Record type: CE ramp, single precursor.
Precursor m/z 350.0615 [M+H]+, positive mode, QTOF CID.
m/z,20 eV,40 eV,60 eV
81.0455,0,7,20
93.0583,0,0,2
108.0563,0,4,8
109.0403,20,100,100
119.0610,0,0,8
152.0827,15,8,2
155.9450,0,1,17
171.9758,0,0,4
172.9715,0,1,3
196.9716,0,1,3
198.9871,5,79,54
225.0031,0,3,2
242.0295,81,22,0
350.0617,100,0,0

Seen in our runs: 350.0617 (C14H17BrN5O+) tops the low-energy scan, 109.0403 (C5H5N2O+) tops the high-energy scan.
Which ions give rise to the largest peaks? 242.0295 C9H13BrN3+, 198.9871 C7H8BrN2+, 155.9450 C5H3BrN+, 152.0827 C7H10N3O+, 109.0403 C5H5N2O+, 81.0455 C4H5N2+. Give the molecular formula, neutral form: C14H16BrN5O. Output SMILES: Cc1nc(C(=O)N2CCN(c3ccc(Br)cn3)CC2)c[nH]1.
